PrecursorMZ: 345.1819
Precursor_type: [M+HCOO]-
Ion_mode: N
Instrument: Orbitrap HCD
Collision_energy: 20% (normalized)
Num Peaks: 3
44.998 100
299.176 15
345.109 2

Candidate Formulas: C18H24N2O2 (-0.3 ppm), C9H26FN6O2P (-0.6 ppm), C8H22F2N8O2 (+1.1 ppm), C15H25FN2O3 (-4.1 ppm), C11H21FN8O (+4.9 ppm); 11 CHNOPSFCl formulas within 5 ppm
Formula: C18H24N2O2
Fragments: 299.176 C18H23N2O2-
Rdbe: 8
Smiles: O=C1CC(NC(=O)C2CCCCC2)CN1c1ccc(C)cc1
